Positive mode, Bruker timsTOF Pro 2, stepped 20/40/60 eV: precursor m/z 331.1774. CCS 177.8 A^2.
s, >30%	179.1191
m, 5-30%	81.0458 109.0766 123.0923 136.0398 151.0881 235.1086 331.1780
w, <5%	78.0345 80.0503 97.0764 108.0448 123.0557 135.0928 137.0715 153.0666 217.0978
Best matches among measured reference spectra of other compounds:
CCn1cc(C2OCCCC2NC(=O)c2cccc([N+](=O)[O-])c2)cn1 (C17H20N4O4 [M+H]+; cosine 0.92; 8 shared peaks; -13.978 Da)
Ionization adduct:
[M+H]+
What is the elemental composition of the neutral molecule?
C17H22N4O3
Which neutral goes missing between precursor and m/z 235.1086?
C5H8N2
Please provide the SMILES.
CCn1cc(C2OCCCC2NC(=O)c2ccn(C)c(=O)c2)cn1
